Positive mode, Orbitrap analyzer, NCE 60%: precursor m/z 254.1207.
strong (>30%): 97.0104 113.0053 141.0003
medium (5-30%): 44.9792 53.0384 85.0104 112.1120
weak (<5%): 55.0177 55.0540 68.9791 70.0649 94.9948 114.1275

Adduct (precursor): [M+H]+. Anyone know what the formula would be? C13H19NO2S. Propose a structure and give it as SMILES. CC1CCCC(C)N1Cc1ccc(C(=O)O)s1.
